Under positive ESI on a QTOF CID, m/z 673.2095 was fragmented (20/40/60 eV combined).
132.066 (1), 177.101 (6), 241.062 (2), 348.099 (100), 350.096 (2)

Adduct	[2M+Na]+
Neutral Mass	325.1096
Formula	C14H19N3O4S
Fragments	348.099 C14H19N3NaO4S+
Smiles	c1(S(=O)(=O)Nc2ccc(OCOC)cc2)cn(C(C)C)cn1
Name	N-[4-(methoxymethoxy)phenyl]-1-(propan-2-yl)-1H-imidazole-4-sulfonamide
